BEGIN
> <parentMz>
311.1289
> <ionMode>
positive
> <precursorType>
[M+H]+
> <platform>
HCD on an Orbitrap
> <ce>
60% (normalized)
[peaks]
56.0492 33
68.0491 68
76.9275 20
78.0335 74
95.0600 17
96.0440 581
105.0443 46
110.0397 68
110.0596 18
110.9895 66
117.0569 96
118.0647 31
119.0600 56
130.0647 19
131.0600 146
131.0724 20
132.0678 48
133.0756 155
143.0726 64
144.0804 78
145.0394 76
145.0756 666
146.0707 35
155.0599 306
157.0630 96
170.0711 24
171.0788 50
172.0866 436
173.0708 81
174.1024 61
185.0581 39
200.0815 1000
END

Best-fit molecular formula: C17H15FN4O
Top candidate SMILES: CCc1c(C(=O)Nc2cccc(F)c2)cnn1-c1ccccn1
